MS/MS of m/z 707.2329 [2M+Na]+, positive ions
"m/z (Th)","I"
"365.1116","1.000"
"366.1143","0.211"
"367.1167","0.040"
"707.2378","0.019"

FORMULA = C18H18N2O5
FRAGMENTS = 365.1116 C18H18N2NaO5+
INSTRUMENT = Bruker timsTOF Pro 2
COLLISION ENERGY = 20 eV
CCS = 257.2
